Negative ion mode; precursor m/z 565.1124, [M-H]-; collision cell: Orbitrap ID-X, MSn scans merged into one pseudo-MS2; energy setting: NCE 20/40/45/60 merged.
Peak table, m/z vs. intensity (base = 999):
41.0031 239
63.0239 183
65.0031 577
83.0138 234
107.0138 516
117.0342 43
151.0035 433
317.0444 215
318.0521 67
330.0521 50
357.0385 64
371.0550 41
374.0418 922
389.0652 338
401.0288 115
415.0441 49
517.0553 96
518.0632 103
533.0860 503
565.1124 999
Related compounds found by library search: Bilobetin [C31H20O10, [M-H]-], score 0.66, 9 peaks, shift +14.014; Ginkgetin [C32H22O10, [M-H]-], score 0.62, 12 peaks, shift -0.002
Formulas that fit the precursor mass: C29H28ClN2O4PS (+0.1 ppm), C28H30Cl2F2N2S2 (+0.2 ppm), C17H23FN8O11S (+1.0 ppm), C32H22O10 (-2.9 ppm), C19H30Cl2F2N4O7S (+2.9 ppm); 419 CHNOPSFCl formulas within 5 ppm
Based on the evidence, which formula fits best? C32H22O10
Give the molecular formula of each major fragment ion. 533.0860 C31H17O9-, 518.0632 C30H14O9-, 517.0553 C30H13O9-, 151.0035 C7H3O4-, 63.0239 C5H3-
Which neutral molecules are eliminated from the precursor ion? CH4O (methanol) to 533.0860
Metabolite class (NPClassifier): Shikimates and Phenylpropanoids / Flavonoids / Flavones
Canonical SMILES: COc1ccc(-c2cc(=O)c3c(O)cc(O)c(-c4cc(-c5cc(=O)c6c(O)cc(O)cc6o5)ccc4OC)c3o2)cc1
Name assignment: Isoginkgetin
Occurrence, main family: Ginkgoaceae
